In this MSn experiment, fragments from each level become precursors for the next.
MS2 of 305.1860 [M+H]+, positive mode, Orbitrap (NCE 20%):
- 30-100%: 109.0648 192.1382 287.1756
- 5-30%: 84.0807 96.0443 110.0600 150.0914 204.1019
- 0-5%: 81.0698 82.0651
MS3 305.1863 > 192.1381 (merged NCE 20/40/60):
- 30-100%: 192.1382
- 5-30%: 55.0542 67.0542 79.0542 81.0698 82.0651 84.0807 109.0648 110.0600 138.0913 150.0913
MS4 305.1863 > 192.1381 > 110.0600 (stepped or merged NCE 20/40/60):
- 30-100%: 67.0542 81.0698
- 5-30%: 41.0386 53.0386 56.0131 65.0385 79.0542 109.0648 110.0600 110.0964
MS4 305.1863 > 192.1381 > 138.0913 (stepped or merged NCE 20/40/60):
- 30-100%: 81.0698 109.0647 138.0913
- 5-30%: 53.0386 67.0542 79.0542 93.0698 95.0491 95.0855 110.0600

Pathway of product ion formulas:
C17H25N2O3+ -(C5H7NO2)-> C12H18NO+ -(C6H10)-> C6H8NO+
C17H25N2O3+ -(C5H7NO2)-> C12H18NO+ -(C4H6)-> C8H12NO+
formula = C17H24N2O3
smiles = C1(C(C)(O)CC(=O)N2CCC(Oc3ccccn3)CC2)CC1
name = 3-cyclopropyl-3-hydroxy-1-[4-(pyridin-2-yloxy)piperidin-1-yl]butan-1-one
